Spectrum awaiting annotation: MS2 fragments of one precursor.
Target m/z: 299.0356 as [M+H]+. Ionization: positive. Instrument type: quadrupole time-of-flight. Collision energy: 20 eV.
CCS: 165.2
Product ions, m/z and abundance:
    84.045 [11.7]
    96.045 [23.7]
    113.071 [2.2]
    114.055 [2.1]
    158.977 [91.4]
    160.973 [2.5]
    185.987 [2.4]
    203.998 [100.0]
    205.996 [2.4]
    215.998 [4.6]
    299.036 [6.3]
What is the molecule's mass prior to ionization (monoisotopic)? 298.0276. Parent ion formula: C13H13Cl2N2O2+. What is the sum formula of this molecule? C13H12Cl2N2O2. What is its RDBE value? 8. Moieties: amide; benzene ring; aryl chloride. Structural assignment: Cc1oncc1CNC(=O)Cc1c(Cl)cccc1Cl.
